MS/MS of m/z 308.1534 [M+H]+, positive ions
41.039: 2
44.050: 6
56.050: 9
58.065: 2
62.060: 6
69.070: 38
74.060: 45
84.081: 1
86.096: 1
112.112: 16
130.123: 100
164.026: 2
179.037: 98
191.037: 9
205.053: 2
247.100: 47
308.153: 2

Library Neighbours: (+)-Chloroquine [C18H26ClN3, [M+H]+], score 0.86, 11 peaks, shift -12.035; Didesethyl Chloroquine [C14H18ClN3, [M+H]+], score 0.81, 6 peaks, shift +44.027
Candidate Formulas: C12H23FN3O3P (+0.1 ppm), C8H20F3N5O4 (-2.0 ppm), C16H22ClN3O (+3.2 ppm); 11 CHNOPSFCl formulas within 5 ppm
Formula: C16H22ClN3O
Rdbe: 7
Name: Cletoquine
Smiles: CC(CCCNCCO)Nc1ccnc2cc(Cl)ccc12
Instrument: Orbitrap ID-X
Collision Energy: NCE 45%
